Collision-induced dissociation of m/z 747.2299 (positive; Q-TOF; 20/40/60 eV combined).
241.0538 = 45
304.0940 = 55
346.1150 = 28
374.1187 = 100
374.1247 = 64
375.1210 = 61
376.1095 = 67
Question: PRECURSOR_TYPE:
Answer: [2M+H]+
Question: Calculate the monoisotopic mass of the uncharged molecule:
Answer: 373.1106
Question: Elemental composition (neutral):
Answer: C18H17ClFN5O
Question: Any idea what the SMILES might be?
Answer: Cc1ccc(-n2nnnc2N2CCOC(c3ccc(F)cc3Cl)C2)cc1
Question: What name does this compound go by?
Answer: 2-(2-chloro-4-fluorophenyl)-4-[1-(4-methylphenyl)-1H-1,2,3,4-tetrazol-5-yl]morpholine
